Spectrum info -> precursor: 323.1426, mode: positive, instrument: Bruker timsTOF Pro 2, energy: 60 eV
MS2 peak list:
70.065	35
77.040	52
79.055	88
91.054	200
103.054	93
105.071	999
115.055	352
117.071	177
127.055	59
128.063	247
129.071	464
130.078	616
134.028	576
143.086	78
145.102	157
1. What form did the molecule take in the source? [M+H]+
2. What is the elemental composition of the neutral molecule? C16H22N2O3S
3. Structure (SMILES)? Cc1cccc(C2CCCN2C(=O)CN2CCCS2(=O)=O)c1
